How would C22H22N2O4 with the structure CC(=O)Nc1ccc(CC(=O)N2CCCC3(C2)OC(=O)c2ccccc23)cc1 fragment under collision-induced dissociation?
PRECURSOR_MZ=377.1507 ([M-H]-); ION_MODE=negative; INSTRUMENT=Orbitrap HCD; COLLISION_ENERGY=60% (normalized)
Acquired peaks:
mass | Rel. Int.
:--- | :---
41.998 | 6
52.019 | 6
103.042 | 7
131.037 | 8
132.045 | 7
146.060 | 5
147.068 | 29
148.076 | 11
158.097 | 100
164.071 | 4
174.055 | 45
202.086 | 17
